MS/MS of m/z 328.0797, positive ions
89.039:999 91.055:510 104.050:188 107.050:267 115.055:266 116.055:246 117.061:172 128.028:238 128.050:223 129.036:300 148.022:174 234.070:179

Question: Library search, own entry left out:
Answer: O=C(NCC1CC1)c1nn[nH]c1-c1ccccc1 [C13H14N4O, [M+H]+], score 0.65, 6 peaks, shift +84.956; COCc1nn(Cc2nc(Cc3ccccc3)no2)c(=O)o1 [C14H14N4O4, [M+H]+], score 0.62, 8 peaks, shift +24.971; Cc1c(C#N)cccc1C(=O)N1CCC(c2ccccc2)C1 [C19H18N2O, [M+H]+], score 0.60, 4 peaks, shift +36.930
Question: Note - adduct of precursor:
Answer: [M+H]+
Question: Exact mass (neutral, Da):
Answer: 327.0711
Question: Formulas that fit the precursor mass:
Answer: C8H18ClF3N3O3P (-0.7 ppm), C18H14FNO2S (-1.5 ppm), C9H16F2N5O2PS (-1.9 ppm), C13H17N3O3S2 (+3.9 ppm); 75 CHNOPSFCl formulas within 10 ppm
Question: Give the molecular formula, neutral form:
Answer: C13H17N3O3S2
Question: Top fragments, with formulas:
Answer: 129.036 C6H9OS+, 115.055 C9H7+, 107.050 C7H7O+, 91.055 C7H7+, 89.039 C7H5+
Question: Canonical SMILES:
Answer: S(=O)(=O)(c1cccc(COCC)c1)N(C)c1nnc(C)s1
Question: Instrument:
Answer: Bruker timsTOF Pro 2
Question: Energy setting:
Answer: 40 eV
